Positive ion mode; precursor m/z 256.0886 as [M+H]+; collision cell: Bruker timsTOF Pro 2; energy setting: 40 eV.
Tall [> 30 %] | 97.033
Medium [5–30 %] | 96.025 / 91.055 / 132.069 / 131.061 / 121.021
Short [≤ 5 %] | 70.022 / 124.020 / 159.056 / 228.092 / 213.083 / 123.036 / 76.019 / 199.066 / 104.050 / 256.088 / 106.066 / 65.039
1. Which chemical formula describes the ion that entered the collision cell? C14H11FN3O+
2. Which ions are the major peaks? 228.092 C13H11FN3+, 159.056 C9H7N2O+, 132.069 C8H8N2+, 97.033 C5H4FN+, 96.025 C5H3FN+
3. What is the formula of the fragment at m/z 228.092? C13H11FN3+
4. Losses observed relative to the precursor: CO (carbon monoxide) to 228.092
5. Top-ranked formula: C14H10FN3O
6. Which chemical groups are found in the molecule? benzene ring; pyridine; aryl fluoride
7. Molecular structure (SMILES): Cc1ccc(-c2noc(-c3cncc(F)c3)n2)cc1
